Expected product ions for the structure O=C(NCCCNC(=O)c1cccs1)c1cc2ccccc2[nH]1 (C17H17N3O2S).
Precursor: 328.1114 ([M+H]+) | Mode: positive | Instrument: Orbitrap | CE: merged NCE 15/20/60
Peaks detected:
+++ (above 30% of base peak): m/z 110.9897 [C5H3OS+] / 144.0443 [C9H6NO+] / 211.0537 [C9H11N2O2S+] / 185.0743 [C8H13N2OS+]
++ (5-30%): m/z 328.1116 [C17H18N3O2S+] / 168.0478 [C8H10NOS+] / 116.0493 [C8H6N+] / 167.0638 [C8H11N2S+] / 201.1023 [C12H13N2O+] / 89.0384
+ (below 5%): m/z 140.0163 [C6H6NOS+] / 118.0650 [C8H8N+] / 200.1183 [C12H14N3+]
